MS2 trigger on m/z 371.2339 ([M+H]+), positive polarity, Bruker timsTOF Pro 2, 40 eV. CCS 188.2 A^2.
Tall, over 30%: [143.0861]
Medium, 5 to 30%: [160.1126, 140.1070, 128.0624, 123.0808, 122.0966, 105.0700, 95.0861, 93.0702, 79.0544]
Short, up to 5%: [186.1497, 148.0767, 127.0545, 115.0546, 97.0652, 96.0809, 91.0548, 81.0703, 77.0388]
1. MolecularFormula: C22H30N2O3
2. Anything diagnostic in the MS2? 91.0548 = benzyl/tropylium
3. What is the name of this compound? 3-{1H,1aH,2H,3H,7bH-cyclopropa[a]naphthalen-1-yl}-1-{3-ethoxy-7-oxaspiro[3.5]nonan-1-yl}urea
4. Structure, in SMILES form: CCOC1CC(NC(=O)NC2C3CCc4ccccc4C32)C12CCOCC2
